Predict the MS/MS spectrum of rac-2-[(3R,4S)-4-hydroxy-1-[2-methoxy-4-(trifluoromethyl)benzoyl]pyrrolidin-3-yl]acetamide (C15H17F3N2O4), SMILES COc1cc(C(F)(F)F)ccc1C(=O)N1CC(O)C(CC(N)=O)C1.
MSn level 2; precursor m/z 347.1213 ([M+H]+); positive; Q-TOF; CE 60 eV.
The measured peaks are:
mass/charge        RelativeIntensity
=====================================
95.030             47
127.036            201
132.019            98
145.026            999
160.014            656
173.033            49
188.009            83
203.032            452
